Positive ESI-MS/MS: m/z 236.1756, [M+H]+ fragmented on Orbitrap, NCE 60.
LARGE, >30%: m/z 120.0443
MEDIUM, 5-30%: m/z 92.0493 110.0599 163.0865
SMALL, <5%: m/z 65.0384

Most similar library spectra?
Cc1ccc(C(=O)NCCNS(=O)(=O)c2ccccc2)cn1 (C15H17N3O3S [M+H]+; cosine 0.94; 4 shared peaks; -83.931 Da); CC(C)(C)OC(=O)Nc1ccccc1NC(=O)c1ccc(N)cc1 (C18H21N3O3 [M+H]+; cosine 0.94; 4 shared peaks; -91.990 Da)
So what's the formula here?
C13H21N3O
Q: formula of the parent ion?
C13H22N3O+
Neutral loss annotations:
C4H11N (diethylamine) to 163.0865
Putative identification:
Procainamide
Please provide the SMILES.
CCN(CC)CCNC(=O)c1ccc(N)cc1
